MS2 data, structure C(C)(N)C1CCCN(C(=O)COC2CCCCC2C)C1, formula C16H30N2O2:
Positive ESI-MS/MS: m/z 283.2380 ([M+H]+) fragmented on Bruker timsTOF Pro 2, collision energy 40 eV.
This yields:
#Product m/z	norm. int. %	assignment
84.0813	5	C5H10N+
95.0862	5	C7H11+
97.1020	18	C7H13+
102.0555	2	C4H8NO2+
104.0714	3
110.0976	2	C7H12N+
112.1130	100	C7H14N+
124.1131	2	C8H14N+
158.1186	3	C8H16NO2+
170.1184	22	C9H16NO2+
187.1450	48	C9H19N2O2+
